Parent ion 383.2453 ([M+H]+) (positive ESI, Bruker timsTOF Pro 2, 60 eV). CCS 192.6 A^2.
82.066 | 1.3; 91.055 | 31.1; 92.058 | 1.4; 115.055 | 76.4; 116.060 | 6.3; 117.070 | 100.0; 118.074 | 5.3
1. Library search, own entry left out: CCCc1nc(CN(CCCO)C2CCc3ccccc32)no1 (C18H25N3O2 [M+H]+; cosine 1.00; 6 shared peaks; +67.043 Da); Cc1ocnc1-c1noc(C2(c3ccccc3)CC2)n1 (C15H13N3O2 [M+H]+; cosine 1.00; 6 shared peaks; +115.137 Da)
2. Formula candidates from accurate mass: C22H30N4O2 (+3.0 ppm), C19H40ClO3P (-6.1 ppm), C17H28F2N8 (-6.5 ppm), C12H34N10S2 (-7.6 ppm); 40 CHNOPSFCl formulas within 10 ppm
3. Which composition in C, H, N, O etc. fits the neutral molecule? C22H30N4O2
4. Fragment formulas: 117.070 C9H9+, 115.055 C9H7+, 91.055 C7H7+
5. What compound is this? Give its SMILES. c1(C=CCN2CCC(N3C(=O)NC4CN(C(C)=O)CCC43)CC2)ccccc1
